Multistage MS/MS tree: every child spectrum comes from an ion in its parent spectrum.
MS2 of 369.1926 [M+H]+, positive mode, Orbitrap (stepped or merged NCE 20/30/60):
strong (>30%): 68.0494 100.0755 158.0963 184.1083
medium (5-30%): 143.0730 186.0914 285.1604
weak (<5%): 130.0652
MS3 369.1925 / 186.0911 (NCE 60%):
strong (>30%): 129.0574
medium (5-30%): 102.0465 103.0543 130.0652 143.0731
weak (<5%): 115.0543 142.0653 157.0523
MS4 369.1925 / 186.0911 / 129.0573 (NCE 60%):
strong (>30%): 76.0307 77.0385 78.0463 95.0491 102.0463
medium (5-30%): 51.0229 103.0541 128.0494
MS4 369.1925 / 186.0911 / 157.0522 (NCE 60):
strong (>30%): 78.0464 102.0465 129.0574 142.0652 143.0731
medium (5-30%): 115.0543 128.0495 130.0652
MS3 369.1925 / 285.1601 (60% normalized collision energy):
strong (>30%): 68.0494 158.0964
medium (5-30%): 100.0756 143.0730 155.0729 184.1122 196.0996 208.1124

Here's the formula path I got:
C20H25N4O3+, minus C8H13N3O2 gives C12H12NO+, minus C3H5O gives C9H7N+
C20H25N4O3+, minus C8H13N3O2 gives C12H12NO+, minus C2H5 gives C10H7NO+
C20H25N4O3+, minus C3H4N2O gives C17H21N2O2+
{"formula": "C20H24N4O3", "smiles": "CCc1cccc2c(CC(=O)N3CC(OC)CC3c3nnc(C)o3)c[nH]c12"}
